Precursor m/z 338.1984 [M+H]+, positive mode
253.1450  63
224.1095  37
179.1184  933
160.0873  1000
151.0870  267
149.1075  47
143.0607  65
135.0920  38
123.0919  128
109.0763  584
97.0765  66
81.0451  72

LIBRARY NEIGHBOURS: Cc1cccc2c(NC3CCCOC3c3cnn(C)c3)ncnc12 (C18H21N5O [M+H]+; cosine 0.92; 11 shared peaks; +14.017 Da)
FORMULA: C19H23N5O
FRAGMENTS: 179.1184 C10H15N2O+; 160.0873 C9H10N3+; 151.0870 C8H11N2O+; 123.0919 C7H11N2+; 109.0763 C6H9N2+
GROUPS: benzene ring; pyrazole; pyrimidine
SMILES: CCn1cc(C2OCCCC2Nc2ncnc3c(C)cccc23)cn1
INSTRUMENT: Bruker timsTOF Pro 2
COLLISION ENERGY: 40 eV
CCS: 183.2
